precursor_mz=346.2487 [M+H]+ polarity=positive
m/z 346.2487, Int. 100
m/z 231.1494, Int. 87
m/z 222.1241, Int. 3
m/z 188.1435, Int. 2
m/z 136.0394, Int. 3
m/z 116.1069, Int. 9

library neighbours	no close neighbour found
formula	C20H31N3O2
smiles	CC1(O)CCCN(C(=O)NC2CCN(CCc3ccccc3)CC2)C1
instrument	Orbitrap ID-X
collision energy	20% (normalized)
